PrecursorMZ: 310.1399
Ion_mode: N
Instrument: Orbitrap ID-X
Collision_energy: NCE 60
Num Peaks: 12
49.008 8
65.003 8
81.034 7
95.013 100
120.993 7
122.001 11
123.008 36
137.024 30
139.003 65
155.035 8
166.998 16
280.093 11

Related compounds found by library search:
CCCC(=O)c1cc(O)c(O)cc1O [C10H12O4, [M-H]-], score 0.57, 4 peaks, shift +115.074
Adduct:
[M-H]-
Uncharged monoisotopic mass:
311.1481
What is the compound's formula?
C14H21N3O5
Which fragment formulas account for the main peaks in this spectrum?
280.093 C12H14N3O5-; 155.035 C7H7O4-; 137.024 C7H5O3-; 81.034 C5H5O-; 65.003 C4HO-
Based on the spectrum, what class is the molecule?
Benzoic acids and derivatives
NP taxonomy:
Shikimates and Phenylpropanoids; Phenolic acids (C6-C1)
Which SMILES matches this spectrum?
COc1cc(C(=O)OCCCCN=C(N)N)cc(OC)c1O
Name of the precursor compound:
Leonurine
What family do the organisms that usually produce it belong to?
Lamiaceae
